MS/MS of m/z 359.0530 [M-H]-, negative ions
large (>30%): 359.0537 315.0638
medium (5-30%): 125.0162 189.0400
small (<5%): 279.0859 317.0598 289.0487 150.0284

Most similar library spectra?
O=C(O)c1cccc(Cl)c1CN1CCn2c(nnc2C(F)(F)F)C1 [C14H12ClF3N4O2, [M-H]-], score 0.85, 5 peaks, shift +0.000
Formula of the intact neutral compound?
C14H12ClF3N4O2
What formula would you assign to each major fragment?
315.0638 C13H11ClF3N4-, 189.0400 C6H4F3N4-, 125.0162 C7H6Cl-
Give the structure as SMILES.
O=C(O)c1ccc(Cl)c(CN2CCn3c(nnc3C(F)(F)F)C2)c1
Which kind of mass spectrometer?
Bruker timsTOF Pro 2
CE:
20 eV
Collision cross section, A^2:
183.4
